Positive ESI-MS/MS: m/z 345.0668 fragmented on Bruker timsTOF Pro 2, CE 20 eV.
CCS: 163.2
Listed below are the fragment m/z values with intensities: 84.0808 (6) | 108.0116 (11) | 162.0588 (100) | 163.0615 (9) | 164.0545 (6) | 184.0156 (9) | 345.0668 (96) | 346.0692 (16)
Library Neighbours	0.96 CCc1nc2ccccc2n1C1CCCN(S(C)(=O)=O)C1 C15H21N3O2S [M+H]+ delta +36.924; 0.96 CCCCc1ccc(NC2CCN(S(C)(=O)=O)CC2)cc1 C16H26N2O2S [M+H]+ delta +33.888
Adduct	[M+H]+
Candidate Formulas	C7H12Cl2F2N10 (+1.1 ppm), C10H15F3N4O2S2 (+2.0 ppm), C14H14ClFN2O5 (+5.8 ppm), C12H14ClFN6OS (-7.9 ppm), C16H13FN4S2 (+8.6 ppm); 122 CHNOPSFCl formulas within 10 ppm
Formula	C10H15F3N4O2S2
Precursor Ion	C10H16F3N4O2S2+
Smiles	CN(c1nc(C(F)(F)F)ns1)C1CCN(S(C)(=O)=O)CC1
